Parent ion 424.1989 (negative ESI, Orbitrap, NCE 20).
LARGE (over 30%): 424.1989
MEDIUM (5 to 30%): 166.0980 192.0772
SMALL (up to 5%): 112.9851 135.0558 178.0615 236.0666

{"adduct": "[M-H]-", "candidate_formulas": "C22H27N5O4 (-0.3 ppm), C12H31ClF3N9S (-0.5 ppm), C17H30F3N5O2S (-2.5 ppm), C25H26F3N3 (-4.0 ppm), C12H28ClF4N9O (+4.8 ppm); 46 CHNOPSFCl formulas within 5 ppm", "formula": "C22H27N5O4", "fragments": "192.0772 C9H10N3O2-; 178.0615 C8H8N3O2-; 166.0980 C8H12N3O-", "smiles": "Cn1c(=O)c2cc(C(=O)Nc3ccc(CCN4CCOCC4)cc3)n(C)c2n(C)c1=O"}
